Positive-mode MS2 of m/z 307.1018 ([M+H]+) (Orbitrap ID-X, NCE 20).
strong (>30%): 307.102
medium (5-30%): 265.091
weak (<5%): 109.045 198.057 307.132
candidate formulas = C14H15FN4OS (-1.8 ppm), C12H18O9 (-1.8 ppm), C16H16ClFN2O (+3.3 ppm); 25 CHNOPSFCl formulas within 5 ppm
formula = C14H15FN4OS
precursor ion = C14H16FN4OS+
neutral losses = C2H2O (ketene) to 265.091
groups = amide; thioether; benzene ring; aryl fluoride
smiles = CC(=O)N1CCCn2c(SCc3ccc(F)cc3)nnc21
name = 8-acetyl-5,6,7,8-tetrahydro[1,2,4]triazolo[4,3-a]pyrimidin-3-yl 4-fluorobenzyl sulfide
